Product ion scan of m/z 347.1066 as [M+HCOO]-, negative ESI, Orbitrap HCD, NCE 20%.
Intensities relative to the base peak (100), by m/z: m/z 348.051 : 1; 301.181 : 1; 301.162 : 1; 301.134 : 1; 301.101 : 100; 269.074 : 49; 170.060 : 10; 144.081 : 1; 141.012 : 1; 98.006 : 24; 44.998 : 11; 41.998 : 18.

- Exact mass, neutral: 302.1089
- Write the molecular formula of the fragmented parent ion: C17H19N2O4S-
- Fragment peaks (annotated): 301.101 C16H17N2O2S-, 269.074 C15H13N2OS-, 98.006 C4H4NS-
- Write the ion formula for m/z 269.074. C15H13N2OS-
- Observed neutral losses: CH2O2 (formic acid from the adduct) to 301.101
- Marker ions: 41.998 = cyanate
- Proposed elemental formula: C16H18N2O2S
- Total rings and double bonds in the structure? 9
- Structural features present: methoxy; urea; benzene ring; thiophene
- SMILES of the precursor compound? COC1(CNC(=O)Nc2cccs2)Cc2ccccc2C1
